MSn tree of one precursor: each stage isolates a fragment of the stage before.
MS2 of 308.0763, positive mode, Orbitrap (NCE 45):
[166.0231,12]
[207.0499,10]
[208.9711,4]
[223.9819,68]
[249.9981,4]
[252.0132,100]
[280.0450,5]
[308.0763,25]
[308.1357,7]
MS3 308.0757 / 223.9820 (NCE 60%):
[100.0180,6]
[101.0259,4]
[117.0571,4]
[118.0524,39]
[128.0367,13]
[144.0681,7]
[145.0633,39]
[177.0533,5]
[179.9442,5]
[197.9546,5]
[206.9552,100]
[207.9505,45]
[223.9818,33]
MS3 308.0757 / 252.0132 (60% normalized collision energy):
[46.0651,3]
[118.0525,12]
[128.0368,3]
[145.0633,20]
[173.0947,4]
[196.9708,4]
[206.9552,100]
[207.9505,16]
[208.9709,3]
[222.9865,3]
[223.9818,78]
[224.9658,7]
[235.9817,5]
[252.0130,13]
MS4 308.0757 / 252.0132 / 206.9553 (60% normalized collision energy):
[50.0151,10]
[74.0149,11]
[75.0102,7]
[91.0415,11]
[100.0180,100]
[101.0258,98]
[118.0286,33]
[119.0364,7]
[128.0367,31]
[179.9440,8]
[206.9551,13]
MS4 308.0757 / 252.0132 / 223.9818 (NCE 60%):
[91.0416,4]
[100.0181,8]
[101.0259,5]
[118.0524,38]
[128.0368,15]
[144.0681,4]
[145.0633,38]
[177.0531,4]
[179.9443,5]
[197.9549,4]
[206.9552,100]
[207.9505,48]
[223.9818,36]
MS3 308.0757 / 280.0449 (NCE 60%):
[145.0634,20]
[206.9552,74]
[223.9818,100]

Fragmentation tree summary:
C14H19BrN3+, minus C6H12 gives C8H7BrN3+
C14H19BrN3+, minus C4H8 gives C10H11BrN3+, minus C2H7N gives C8H4BrN2+
C14H19BrN3+, minus C4H8 gives C10H11BrN3+, minus C2H4 gives C8H7BrN3+
C14H19BrN3+, minus C2H4 gives C12H15BrN3+
Identify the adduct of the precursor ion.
[M+H]+
Which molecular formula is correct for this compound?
C14H18BrN3
Can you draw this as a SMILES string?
CCCCN(CC)c1ncnc2ccc(Br)cc12
